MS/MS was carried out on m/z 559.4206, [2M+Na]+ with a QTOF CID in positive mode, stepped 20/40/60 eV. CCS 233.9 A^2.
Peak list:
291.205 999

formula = C15H28N2O2
rdbe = 3
